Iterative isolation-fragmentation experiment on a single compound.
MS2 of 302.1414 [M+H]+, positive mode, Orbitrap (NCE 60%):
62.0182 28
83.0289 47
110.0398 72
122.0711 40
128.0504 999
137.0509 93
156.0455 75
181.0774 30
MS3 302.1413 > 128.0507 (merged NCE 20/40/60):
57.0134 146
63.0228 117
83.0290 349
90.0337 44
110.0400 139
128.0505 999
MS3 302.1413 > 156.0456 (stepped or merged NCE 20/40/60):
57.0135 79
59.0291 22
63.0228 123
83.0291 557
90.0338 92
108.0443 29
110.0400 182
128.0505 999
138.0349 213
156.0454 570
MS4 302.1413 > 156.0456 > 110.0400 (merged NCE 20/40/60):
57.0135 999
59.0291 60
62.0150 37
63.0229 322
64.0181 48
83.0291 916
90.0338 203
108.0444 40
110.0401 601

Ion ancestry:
C15H17FN5O+ -(C5H11FN4)-> C10H6NO+
Formula: C15H16FN5O
Smiles: Cc1cc(F)cnc1C(=O)N1CCN(c2ncccn2)CC1
